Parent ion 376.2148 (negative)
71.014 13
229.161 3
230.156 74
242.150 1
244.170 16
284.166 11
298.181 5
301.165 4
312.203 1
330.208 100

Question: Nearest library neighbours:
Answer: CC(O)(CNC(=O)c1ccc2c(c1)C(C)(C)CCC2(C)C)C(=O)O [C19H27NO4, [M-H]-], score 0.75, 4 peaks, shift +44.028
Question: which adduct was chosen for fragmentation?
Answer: [M+HCOO]-
Question: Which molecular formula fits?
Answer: C20H29NO3
Question: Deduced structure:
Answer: N(CC1(O)CCOC1)C(=O)c1ccc2c(c1)C(C)(C)CCC2(C)C
Question: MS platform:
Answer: Bruker timsTOF Pro 2
Question: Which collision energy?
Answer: 40 eV
Question: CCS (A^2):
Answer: 198.2
